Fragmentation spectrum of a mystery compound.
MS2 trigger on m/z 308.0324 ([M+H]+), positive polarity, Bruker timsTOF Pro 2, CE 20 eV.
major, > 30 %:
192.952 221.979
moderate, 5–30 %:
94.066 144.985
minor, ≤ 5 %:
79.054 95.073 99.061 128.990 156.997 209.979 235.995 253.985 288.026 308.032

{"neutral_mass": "307.0245", "precursor_ion": "C12H13ClF2NO2S+", "fragments": "288.026 C12H12ClFNO2S+, 221.979 C7H6ClFNO2S+, 192.952 C6H3ClFO2S+, 128.990 C6H3ClF+, 94.066 C6H8N+", "neutral_losses": "FH (hydrogen fluoride) to 288.026", "formula": "C12H12ClF2NO2S", "rdbe": "6", "groups": "sulfonamide, benzene ring, piperidine, pyrrolidine, aryl fluoride, aryl chloride", "smiles": "O=S(=O)(c1ccc(F)cc1Cl)N1CC2C(CF)C2C1"}
